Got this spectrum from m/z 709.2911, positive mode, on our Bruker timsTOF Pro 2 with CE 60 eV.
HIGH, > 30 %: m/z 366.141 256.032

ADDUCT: [2M+Na]+
FORMULA: C16H20F3N3O2
GROUPS: amide, trifluoromethyl
SMILES: O(CC(F)(F)F)c1ccc(C(=O)N2CC3(CCC3)C2C(C)C)nn1
